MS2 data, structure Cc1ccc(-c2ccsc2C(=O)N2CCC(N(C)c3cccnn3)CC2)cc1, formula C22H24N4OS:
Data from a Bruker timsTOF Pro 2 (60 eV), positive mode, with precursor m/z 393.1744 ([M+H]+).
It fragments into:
#1 110.072  36
#2 127.055  56
#3 128.063  196
#4 129.070  980
#5 158.019  136
#6 171.027  109
#7 172.035  158
#8 173.042  1000
#9 186.014  57
#10 201.038  342
